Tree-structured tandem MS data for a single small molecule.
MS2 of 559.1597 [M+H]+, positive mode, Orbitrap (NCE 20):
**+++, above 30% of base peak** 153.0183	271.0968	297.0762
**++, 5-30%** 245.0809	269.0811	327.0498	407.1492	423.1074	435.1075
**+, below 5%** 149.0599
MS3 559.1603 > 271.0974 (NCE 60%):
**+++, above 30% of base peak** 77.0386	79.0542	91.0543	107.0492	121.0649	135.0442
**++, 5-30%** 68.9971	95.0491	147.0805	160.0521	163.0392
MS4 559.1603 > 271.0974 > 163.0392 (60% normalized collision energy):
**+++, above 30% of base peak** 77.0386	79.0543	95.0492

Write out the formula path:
C31H27O10+ -(C15H12O6)-> C16H15O4+ -(C7H8O)-> C9H7O3+
- What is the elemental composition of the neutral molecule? C31H26O10
- Best-matching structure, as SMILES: c1cc(C2Oc3cc(O)cc(O)c3C(=O)C2c2c(O)cc3c(c2O)CC(O)C(c2ccc(O)cc2)O3)ccc1OC
